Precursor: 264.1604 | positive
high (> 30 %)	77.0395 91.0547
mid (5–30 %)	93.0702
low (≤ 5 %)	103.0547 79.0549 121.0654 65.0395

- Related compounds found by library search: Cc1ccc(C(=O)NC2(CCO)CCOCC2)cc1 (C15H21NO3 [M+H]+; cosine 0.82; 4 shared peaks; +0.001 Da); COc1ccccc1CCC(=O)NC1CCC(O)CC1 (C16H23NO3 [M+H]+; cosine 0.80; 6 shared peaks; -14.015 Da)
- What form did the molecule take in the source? [M+H]+
- Candidate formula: C15H21NO3
- Precursor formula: C15H22NO3+
- Peak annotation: 93.0702 C7H9+; 91.0547 C7H7+; 77.0395 C6H5+
- Are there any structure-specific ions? 91.0547 = benzyl/tropylium; 77.0395 = phenyl
- Connectivity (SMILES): CC1CC(C(=O)O)CN(Cc2ccc(CO)cc2)C1
- Which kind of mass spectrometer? Bruker timsTOF Pro 2
- Energy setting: 60 eV
- Collision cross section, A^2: 166.2
